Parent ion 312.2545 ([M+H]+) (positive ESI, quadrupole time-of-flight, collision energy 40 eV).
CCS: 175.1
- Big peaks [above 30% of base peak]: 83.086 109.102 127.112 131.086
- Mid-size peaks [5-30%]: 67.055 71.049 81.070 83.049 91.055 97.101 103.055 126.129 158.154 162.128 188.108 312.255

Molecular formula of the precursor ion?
C18H34NO3+
Which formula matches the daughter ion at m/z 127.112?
C8H15O+
For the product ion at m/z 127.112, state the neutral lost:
C10H19NO2
Formula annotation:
C18H33NO3
What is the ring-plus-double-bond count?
3
Which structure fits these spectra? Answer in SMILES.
COCCC1CCCCN(C(=O)C(C)(C)C2CCOCC2)C1
